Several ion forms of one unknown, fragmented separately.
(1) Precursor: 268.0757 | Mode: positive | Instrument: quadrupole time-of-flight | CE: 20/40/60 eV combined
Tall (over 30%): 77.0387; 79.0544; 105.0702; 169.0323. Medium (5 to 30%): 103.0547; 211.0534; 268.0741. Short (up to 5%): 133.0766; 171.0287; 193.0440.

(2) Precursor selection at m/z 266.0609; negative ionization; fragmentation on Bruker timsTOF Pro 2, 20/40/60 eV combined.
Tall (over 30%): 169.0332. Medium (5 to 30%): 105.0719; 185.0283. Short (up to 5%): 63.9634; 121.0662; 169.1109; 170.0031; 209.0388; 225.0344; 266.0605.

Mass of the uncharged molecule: 267.0684 from 268.0757 as [M+H]+; 267.0682 from 266.0609 as [M-H]-.
Write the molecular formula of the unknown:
C11H13N3O3S
Which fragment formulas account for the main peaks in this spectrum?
from the [M-H]- precursor, 169.0332 C8H9O2S-, 105.0719 C8H9-, 63.9634 O2S-
Elucidated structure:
c1(CC)cccc(S(=O)(=O)Nc2nonc2C)c1
Compound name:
3-ethyl-N-(4-methyl-1,2,5-oxadiazol-3-yl)benzene-1-sulfonamide
